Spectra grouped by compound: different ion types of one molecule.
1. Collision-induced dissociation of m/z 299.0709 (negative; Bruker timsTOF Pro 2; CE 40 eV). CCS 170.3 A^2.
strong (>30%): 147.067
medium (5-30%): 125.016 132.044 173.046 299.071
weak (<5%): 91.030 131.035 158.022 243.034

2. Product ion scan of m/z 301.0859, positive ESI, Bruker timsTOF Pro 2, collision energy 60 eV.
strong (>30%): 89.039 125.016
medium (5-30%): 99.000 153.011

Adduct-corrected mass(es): 300.0782 from 299.0709 as [M-H]-, 300.0786 from 301.0859 as [M+H]+.
1. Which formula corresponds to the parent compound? C15H13ClN4O
2. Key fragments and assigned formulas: from the [M+H]+ precursor, 153.011 C8H6ClO+; 125.016 C7H6Cl+; 89.039 C7H5+
3. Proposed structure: Cc1cc(Cl)ccc1C(=O)N=c1ccnc2n(C)[nH]cc1-2
